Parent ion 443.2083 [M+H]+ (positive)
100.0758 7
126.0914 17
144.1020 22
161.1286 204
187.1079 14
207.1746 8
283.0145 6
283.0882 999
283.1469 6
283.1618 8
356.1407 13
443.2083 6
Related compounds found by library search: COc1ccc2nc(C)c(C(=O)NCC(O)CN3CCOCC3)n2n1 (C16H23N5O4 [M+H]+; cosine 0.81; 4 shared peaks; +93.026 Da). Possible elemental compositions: C23H27FN4O4 (-1.4 ppm), C13H31ClF4N8S (-1.5 ppm), C18H27F5N4O3 (+1.6 ppm), C18H36ClFN4OS2 (+1.6 ppm), C16H32F2N6O2S2 (+3.2 ppm); 78 CHNOPSFCl formulas within 5 ppm. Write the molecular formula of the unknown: C23H27FN4O4. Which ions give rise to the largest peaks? 283.0882 C16H12FN2O2+; 161.1286 C7H17N2O2+. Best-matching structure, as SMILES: Cc1[nH]c(C=C2C(=O)Nc3ccc(F)cc32)c(C)c1C(=O)NCC(O)CN1CCOCC1. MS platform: Orbitrap ID-X. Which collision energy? 30% (normalized).
